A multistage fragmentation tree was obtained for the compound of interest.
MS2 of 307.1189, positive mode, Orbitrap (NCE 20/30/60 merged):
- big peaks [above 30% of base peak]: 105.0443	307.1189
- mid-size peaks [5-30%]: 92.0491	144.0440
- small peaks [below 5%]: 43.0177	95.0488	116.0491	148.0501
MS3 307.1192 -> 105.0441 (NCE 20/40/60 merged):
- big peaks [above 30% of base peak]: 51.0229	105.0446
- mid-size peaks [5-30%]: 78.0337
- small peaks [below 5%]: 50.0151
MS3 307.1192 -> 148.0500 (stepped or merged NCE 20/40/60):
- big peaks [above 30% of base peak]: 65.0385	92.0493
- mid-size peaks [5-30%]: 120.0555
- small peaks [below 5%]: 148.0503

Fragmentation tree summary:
C17H15N4O2+ -(C11H10N2O2)-> C6H5N2+
C17H15N4O2+ -(C10H9NO)-> C7H6N3O+
adduct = [M+H]+
formula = C17H14N4O2
name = 5-methyl-3-phenyl-N'-(4-pyridinylmethylene)-4-isoxazolecarbohydrazide
smiles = c1(-c2noc(C)c2C(=O)NN=Cc2ccncc2)ccccc1
